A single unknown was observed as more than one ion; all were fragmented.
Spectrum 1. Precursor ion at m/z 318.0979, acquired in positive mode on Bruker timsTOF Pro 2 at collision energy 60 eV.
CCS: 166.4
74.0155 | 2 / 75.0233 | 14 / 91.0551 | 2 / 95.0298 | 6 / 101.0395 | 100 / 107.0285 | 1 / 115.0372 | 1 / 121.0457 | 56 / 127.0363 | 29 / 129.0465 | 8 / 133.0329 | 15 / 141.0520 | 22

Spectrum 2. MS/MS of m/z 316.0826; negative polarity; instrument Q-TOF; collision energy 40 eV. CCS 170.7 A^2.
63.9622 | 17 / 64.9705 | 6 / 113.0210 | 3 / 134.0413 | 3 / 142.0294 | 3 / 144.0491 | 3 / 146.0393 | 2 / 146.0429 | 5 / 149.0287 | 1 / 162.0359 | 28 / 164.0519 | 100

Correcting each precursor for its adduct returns 317.0906 from 318.0979 as [M+H]+, 317.0899 from 316.0826 as [M-H]-.
Formula	C14H17F2NO3S
Fragments	from the [M+H]+ precursor, 141.0520 C8H7F2+, 133.0329 C5H9O2S+, 127.0363 C7H5F2+, 75.0233 C6H3+
Smiles	O=C(CCc1cc(F)ccc1F)NCC1CCS(=O)(=O)C1
Name	3-(2,5-difluorophenyl)-N-[(1,1-dioxo-1lambda6-thiolan-3-yl)methyl]propanamide
